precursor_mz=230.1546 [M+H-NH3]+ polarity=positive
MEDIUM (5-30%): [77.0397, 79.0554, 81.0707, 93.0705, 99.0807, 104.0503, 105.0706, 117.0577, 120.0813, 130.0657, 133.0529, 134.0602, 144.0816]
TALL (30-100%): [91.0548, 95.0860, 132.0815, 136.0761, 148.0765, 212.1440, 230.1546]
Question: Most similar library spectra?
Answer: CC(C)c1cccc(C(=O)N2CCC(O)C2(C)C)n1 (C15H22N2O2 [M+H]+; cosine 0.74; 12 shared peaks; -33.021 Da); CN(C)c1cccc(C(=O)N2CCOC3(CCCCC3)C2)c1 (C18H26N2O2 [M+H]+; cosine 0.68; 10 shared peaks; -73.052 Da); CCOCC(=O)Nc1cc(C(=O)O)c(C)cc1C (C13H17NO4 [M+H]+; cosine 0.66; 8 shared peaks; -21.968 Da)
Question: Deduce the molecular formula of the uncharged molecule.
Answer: C15H22N2O
Question: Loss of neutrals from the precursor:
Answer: H2O (water) to 212.1440
Question: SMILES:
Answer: Cc1cccc(NCC2CCCCC2)c1C(N)=O
Question: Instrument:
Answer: Bruker timsTOF Pro 2
Question: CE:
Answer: stepped 20/40/60 eV
Question: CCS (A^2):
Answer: 160.5
